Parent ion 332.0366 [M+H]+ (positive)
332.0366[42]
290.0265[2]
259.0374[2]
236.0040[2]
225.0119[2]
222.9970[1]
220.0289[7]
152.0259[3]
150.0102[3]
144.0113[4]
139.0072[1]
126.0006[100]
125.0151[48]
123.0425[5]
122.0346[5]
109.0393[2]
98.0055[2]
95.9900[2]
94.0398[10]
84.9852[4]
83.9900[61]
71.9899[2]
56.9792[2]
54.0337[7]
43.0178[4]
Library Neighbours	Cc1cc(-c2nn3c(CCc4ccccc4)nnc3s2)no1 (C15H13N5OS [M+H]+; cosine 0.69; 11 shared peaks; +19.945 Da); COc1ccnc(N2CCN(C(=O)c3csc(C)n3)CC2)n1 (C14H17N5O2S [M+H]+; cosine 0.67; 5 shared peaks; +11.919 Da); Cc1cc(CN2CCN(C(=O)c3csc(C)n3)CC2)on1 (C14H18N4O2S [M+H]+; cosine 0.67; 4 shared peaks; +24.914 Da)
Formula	C14H10ClN5OS
Fragments	220.0289 C8H6N5OS+; 125.0151 C7H6Cl+; 54.0337 C3H4N+
Smiles	Cc1cc(-c2nn3c(Cc4ccc(Cl)cc4)nnc3s2)no1
Instrument	Orbitrap ID-X
Collision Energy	NCE 45%
